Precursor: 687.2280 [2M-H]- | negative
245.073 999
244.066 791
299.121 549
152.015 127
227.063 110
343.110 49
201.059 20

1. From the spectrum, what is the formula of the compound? C18H17FN2O4
2. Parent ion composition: C36H33F2N4O8-
3. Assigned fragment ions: 343.110 C18H16FN2O4-; 245.073 C13H10FN2O2-; 152.015 C7H3FNO2-
4. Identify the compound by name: 5-{[2-(cyclopropylmethoxy)-5-fluorophenyl]carbamoyl}-6-methylpyridine-3-carboxylic acid
5. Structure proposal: Cc1ncc(C(=O)O)cc1C(=O)Nc1cc(F)ccc1OCC1CC1
6. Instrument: Bruker timsTOF Pro 2
7. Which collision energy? 60 eV
8. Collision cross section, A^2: 251.0
